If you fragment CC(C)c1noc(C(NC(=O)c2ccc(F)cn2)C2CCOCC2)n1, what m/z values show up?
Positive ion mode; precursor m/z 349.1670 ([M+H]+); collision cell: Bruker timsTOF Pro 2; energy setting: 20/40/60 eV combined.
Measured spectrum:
96.0247 [850] C5H3FN+, 97.0652 [695] C6H9O+, 124.0199 [528] C6H3FNO+, 141.0465 [202] C6H6FN2O+, 207.0931 [263] C11H12FN2O+, 219.0935 [115] C12H12FN2O+, 237.1039 [999] C12H14FN2O2+, 349.1678 [745] C17H22FN4O3+
